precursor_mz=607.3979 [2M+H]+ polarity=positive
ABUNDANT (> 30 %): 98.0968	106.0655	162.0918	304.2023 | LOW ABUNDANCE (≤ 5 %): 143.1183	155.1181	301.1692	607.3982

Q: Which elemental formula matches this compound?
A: C17H25N3O2
Q: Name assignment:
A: 4-{[(1-aminocyclohexyl)formamido]methyl}-N-ethylbenzamide
Q: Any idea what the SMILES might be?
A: CCNC(=O)c1ccc(CNC(=O)C2(N)CCCCC2)cc1
Q: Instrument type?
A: Bruker timsTOF Pro 2
Q: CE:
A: 20/40/60 eV combined
Q: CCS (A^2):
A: 242.9
